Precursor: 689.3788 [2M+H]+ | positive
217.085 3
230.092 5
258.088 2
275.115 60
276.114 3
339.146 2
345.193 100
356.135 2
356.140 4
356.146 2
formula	C18H24N4O3
precursor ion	C36H49N8O6+
fragments	345.193 C18H25N4O3+; 275.115 C13H15N4O3+; 230.092 C12H12N3O2+
groups	amide, benzene ring, pyrazole
smiles	CC(C)C(C)NC(=O)COc1ccc(NC(=O)c2cnn(C)c2)cc1
instrument	Bruker timsTOF Pro 2
collision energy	40 eV
ccs	266.9
